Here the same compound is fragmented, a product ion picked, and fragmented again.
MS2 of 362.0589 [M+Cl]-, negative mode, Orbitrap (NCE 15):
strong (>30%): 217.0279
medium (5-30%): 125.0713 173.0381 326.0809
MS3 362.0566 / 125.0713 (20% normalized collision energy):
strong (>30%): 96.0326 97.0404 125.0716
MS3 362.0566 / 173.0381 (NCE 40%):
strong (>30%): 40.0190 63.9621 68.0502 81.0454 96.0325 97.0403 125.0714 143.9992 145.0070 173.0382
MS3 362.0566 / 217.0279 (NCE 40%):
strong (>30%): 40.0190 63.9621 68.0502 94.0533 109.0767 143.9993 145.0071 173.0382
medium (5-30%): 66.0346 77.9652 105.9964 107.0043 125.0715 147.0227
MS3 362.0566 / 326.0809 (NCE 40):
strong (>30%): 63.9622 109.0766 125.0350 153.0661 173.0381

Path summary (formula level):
C13H17ClN3O5S-, minus C7H8ClNO4S gives C6H9N2O-
C13H17ClN3O5S-, minus ClH gives C13H16N3O5S-
Q: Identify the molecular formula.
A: C13H17N3O5S
Q: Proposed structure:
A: CCN1C=C(C(=O)OCc2c(C)noc2C)C(C)=NS1(=O)=O
Q: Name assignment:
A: (3,5-DIMETHYL-4-ISOXAZOLYL)METHYL 2-ETHYL-5-METHYL-2H-1,2,6-THIADIAZINE-4-CARBOXYLATE 1,1-DIOXIDE
